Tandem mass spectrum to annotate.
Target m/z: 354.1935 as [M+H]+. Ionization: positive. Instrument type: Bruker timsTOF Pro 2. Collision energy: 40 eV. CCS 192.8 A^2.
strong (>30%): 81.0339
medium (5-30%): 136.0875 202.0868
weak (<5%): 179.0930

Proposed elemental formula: C19H23N5O2
Molecular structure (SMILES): O=C(NCCc1nnc2n1CCC2)c1cc(C)n(Cc2ccco2)c1C
